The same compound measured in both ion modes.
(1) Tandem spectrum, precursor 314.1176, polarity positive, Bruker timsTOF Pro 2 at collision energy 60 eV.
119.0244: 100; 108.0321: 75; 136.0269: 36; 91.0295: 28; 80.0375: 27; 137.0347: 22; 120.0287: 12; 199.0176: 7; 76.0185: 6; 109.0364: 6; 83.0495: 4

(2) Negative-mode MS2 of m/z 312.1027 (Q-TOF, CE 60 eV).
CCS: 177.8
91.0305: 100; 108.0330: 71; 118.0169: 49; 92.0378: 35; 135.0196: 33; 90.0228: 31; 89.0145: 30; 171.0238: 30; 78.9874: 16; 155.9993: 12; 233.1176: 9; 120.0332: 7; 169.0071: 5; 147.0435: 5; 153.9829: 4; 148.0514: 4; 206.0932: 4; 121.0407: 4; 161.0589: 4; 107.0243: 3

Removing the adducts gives 313.1103 from 314.1176 as [M+H]+; 313.1100 from 312.1027 as [M-H]-.
Which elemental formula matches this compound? C13H19N3O4S
Main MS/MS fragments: from the [M+H]+ precursor, 199.0176 C7H7N2O3S+; 119.0244 C6H3N2O+; 108.0321 C5H4N2O+; 91.0295 C5H3N2+; 80.0375 C4H4N2+
SMILES: CN(CC1CCOC1)C(=O)Nc1ccc(S(C)(=O)=O)nc1
